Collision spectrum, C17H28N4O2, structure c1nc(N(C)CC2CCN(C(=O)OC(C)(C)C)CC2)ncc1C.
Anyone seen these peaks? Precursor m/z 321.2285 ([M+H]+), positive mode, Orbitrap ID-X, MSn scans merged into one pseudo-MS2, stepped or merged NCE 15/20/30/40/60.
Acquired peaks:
strong (>30%): 98.0963 [C6H12N+] 221.1763 [C12H21N4+]
medium (5-30%): 265.1660 [C13H21N4O2+] 321.2285 [C17H29N4O2+]
weak (<5%): 124.0868 [C6H10N3+] 69.0697 [C5H9+] 57.0697 [C4H9+]
